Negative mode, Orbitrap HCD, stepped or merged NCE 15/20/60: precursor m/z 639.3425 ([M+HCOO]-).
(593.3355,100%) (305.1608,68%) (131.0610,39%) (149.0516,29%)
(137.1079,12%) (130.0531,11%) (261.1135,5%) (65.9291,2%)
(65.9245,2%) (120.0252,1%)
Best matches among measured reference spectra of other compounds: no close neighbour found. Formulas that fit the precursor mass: C31H43FN8O3 (+0.1 ppm), C33H46F4N2O3 (-0.3 ppm), C25H48ClF5N6O2 (-0.8 ppm); 150 CHNOPSFCl formulas within 5 ppm. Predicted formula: C31H43FN8O3. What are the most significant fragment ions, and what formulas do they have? 593.3355 C31H42FN8O3-; 137.1079 C8H13N2-; 131.0610 C8H7N2-. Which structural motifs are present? amide; primary amine; aniline nitrogen; benzene ring; aryl fluoride. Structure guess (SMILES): NCCOCCOCCNC(=O)Cc1ccc(Nc2nc(NCc3ccc(F)cc3)nc(NCC3CCCCC3)n2)cc1. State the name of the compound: AP-III-a4.
